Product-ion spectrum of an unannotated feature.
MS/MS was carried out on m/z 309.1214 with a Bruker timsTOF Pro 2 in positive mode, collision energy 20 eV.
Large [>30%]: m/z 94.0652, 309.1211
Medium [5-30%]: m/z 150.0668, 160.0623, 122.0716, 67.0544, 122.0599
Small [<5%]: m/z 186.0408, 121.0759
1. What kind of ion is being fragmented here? [M+H]+
2. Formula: C14H12N8O
3. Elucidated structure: c1cc2[nH]nnc2cc1-c1noc(C2CCCc3[nH]nnc32)n1
